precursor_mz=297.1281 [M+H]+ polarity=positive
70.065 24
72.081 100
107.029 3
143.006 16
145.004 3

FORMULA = C14H18ClFN4
FRAGMENTS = 143.006 C7H5ClF+, 107.029 C7H4F+, 72.081 C4H10N+, 70.065 C4H8N+
SMILES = CN(C)CCn1cc(NCc2ccc(Cl)cc2F)cn1
INSTRUMENT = Bruker timsTOF Pro 2
COLLISION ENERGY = 60 eV
CCS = 172.9
